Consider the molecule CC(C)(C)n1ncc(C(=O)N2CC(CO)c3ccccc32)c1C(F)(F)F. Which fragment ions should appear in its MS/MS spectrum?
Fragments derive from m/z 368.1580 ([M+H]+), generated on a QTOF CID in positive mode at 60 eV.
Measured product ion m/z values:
**major** 117.058 / 132.081 / 163.012
**moderate** 87.005 / 115.055 / 130.066 / 143.006 / 240.058
CCS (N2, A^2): 178.9
